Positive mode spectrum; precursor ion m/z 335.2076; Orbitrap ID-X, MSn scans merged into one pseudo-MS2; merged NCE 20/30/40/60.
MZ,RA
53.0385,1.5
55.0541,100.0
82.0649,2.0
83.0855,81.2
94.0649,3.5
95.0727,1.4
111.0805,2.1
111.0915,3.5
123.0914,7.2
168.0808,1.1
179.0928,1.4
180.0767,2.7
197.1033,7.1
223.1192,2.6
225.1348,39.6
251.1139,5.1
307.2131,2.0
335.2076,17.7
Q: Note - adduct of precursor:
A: [M+H]+
Q: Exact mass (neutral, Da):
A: 334.2005
Q: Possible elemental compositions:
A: C15H28F2N4S (+0.1 ppm), C17H26N4O3 (-0.5 ppm), C11H27N8O2P (+2.6 ppm); 11 CHNOPSFCl formulas within 5 ppm
Q: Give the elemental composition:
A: C17H26N4O3
Q: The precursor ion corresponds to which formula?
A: C17H27N4O3+
Q: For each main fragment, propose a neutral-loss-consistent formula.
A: 251.1139 C11H15N4O3+; 225.1348 C10H17N4O2+; 197.1033 C8H13N4O2+; 94.0649 C6H8N+; 83.0855 C6H11+; 55.0541 C4H7+
Q: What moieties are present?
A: ester, amide, piperidine
Q: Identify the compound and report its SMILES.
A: c1(C2CCN(C(=O)C(C)(C=C)CC)CC2)nc(C(=O)OCC)n[nH]1
Q: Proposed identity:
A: ethyl 3-[1-(2-ethyl-2-methylbut-3-enoyl)piperidin-4-yl]-1H-1,2,4-triazole-5-carboxylate
